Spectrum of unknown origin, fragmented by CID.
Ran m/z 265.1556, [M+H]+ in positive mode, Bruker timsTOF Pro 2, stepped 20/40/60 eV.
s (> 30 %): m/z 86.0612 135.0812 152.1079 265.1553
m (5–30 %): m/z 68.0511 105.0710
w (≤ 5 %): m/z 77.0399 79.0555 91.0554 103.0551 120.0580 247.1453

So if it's [M+H]+, the molecule itself is 265.1556 - 1.0073 = 264.1483 Da.
12 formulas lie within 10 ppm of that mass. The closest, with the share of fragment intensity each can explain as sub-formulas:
C14H20N2O3 +3.5 ppm, 100%
C8H21N6O2P +7.4 ppm, 90%
C7H17FN8O2 +9.4 ppm, 100%
Candidate C14H20N2O3 preferred (+3.5 ppm, RDBE 6); candidates such as C7H17FN8O2 achieve the same coverage only with more heteroatom kinds.
Explaining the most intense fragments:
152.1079 C9H14NO+, loss of C5H7NO2
135.0812 C9H11O+, loss of C5H10N2O2
105.0710 C8H9+, loss of C6H12N2O3
86.0612 C4H8NO+, loss of C10H13NO2
68.0511 C4H6N+, loss of C10H15NO3
Pieces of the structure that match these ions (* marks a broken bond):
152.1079 *NCCc1cccc(OC)c1
135.0812 *CCc1cccc(OC)c1
105.0710 *CCc1cccc(*)c1
86.0612 *C1CC(O)CN1
The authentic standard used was 4-hydroxy-N-[2-(3-methoxyphenyl)ethyl]pyrrolidine-2-carboxamide, C14H20N2O3, SMILES COc1cccc(CCNC(=O)C2CC(O)CN2)c1.
